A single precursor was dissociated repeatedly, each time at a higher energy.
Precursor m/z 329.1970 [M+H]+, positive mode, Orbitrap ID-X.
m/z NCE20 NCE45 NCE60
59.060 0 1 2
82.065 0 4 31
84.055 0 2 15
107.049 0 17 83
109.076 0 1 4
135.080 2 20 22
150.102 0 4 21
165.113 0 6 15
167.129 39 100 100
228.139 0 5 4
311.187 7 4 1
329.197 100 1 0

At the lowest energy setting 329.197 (C18H25N4O2+) is the base peak; at the highest, 167.129 (C8H15N4+) is.
- Peak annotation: 167.129 C8H15N4+, 165.113 C8H13N4+, 150.102 C8H12N3+, 135.080 C9H11O+, 107.049 C7H7O+, 84.055 C3H6N3+, 82.065 C5H8N+
- Which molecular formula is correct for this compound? C18H24N4O2
- Structure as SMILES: CCOc1ccc(CC(=O)N2CCC(c3nncn3C)CC2)cc1
- Any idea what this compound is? 2-(4-ETHOXYPHENYL)-1-[4-(4-METHYL-4H-1,2,4-TRIAZOL-3-YL)PIPERIDIN-1-YL]ETHAN-1-ONE
